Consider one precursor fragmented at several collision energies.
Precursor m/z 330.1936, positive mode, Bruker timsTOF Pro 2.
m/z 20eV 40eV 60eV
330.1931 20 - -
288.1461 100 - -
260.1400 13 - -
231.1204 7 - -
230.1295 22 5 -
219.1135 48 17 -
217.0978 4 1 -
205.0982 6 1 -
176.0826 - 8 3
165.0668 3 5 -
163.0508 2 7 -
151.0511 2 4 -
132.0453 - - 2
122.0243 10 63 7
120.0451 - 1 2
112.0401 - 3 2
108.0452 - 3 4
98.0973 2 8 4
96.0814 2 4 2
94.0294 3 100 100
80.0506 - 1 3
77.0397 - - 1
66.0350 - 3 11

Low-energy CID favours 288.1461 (C14H18N5O2+), whereas high-energy CID favours 94.0294 (C5H4NO+).
Selected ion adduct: [M+H]+
Fragment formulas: 288.1461 C14H18N5O2+, 219.1135 C12H15N2O2+, 122.0243 C6H4NO2+, 94.0294 C5H4NO+, 66.0350 C4H4N+
What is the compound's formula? C17H23N5O2
Can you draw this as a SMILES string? C1(Cn2ccnn2)CCCN(C(=O)c2cccc(OC(C)C)n2)C1
Can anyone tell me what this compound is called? 2-(propan-2-yloxy)-6-{3-[(1H-1,2,3-triazol-1-yl)methyl]piperidine-1-carbonyl}pyridine
